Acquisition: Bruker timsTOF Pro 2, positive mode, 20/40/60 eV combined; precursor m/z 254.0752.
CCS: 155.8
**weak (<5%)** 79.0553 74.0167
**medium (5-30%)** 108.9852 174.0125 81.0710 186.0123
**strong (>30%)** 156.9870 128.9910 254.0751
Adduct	[M+H-H2O]+
Neutral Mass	271.0775
Fragments	186.0123 C8H6ClFNO+, 174.0125 C7H6ClFNO+, 156.9870 C7H3ClFO+, 128.9910 C6H3ClF+, 81.0710 C6H9+
Formula	C13H15ClFNO2
Name	4-chloro-3-fluoro-N-[(1-hydroxycyclopentyl)methyl]benzamide
Smiles	O=C(NCC1(O)CCCC1)c1ccc(Cl)c(F)c1
